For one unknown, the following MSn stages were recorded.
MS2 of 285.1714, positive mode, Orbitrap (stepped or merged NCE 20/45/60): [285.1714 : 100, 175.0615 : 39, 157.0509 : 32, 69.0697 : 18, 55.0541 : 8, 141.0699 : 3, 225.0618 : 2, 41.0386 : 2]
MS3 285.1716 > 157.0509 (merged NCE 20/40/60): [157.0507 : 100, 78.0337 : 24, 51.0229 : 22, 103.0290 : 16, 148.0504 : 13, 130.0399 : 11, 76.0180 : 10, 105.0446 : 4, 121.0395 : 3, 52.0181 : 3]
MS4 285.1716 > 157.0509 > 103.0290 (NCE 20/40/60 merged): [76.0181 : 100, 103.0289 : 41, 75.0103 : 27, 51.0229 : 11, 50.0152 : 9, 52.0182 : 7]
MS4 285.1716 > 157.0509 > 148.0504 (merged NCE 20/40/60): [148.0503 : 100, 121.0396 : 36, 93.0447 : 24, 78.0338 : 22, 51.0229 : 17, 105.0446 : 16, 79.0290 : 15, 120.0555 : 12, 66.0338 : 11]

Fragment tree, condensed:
C16H21N4O+ -(C8H16O)-> C8H5N4+ -(C2H2N2)-> C6H3N2+
Adduct: [M+H]+
Formula: C16H20N4O
Smiles: N#Cc1ncc2cc(CO)n(CCC3CCCCC3)c2n1
